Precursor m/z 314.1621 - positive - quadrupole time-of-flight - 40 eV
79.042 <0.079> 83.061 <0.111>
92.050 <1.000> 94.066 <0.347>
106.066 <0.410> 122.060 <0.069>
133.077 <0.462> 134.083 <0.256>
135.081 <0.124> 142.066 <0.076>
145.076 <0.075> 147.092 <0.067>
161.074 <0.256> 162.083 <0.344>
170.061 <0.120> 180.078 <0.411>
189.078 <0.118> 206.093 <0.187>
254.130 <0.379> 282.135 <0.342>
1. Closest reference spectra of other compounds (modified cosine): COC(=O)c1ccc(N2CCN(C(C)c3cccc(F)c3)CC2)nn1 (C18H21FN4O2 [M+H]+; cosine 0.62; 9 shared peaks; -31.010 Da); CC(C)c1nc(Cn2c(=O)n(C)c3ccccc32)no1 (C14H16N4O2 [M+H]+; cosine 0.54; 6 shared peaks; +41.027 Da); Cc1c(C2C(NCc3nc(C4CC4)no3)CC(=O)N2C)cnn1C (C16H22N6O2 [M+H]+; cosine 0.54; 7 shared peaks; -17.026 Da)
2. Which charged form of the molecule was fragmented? [M+H]+
3. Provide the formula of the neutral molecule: C16H19N5O2
4. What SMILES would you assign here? C1CN(c2ccc(C(=O)OC)nn2)CCN1Cc1cccnc1
5. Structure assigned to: methyl 6-{4-[(pyridin-3-yl)methyl]piperazin-1-yl}pyridazine-3-carboxylate
